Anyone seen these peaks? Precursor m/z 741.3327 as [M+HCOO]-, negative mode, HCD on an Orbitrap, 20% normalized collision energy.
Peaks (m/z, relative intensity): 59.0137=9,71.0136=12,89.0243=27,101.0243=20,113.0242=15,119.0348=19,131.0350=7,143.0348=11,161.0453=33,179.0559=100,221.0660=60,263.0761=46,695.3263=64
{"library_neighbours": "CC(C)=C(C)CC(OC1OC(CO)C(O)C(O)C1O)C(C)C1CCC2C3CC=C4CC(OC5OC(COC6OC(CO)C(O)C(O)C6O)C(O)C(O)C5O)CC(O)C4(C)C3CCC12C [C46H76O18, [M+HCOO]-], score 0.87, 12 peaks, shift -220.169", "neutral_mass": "696.3357", "formula": "C35H52O14", "precursor_ion": "C36H53O16-", "fragments": "695.3263 C35H51O14-; 263.0761 C10H15O8-; 221.0660 C8H13O7-; 179.0559 C6H11O6-; 161.0453 C6H9O5-", "diagnostic_ions": "113.0242 = hexuronic-acid or hexose ring fragment; 59.0137 = acetate or sugar cross-ring ion", "class": "Lipids and lipid-like molecules > Steroids and steroid derivatives > Steroidal glycosides", "smiles": "CC12CCC(OC3OC(CO)C(O)C(OC4OC(CO)C(O)C(O)C4O)C3O)CC1=CCC1C2CCC2(C)C(=C3COC(=O)C3)CCC12O"}
